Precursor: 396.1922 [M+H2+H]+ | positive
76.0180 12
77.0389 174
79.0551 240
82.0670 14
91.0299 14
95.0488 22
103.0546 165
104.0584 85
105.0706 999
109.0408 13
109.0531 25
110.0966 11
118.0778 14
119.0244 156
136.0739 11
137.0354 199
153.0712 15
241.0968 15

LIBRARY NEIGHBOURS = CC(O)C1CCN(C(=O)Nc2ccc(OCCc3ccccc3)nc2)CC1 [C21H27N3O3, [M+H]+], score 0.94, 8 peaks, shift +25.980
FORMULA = C22H23N3O4
FRAGMENTS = 137.0354 C6H5N2O2+; 105.0706 C8H9+; 103.0546 C8H7+; 79.0551 C6H7+; 77.0389 C6H5+
SMILES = O=C(Nc1ccc(OCCc2ccccc2)nc1)N1CCOC(c2ccco2)C1
INSTRUMENT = Bruker timsTOF Pro 2
COLLISION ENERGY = 60 eV
CCS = 200.4
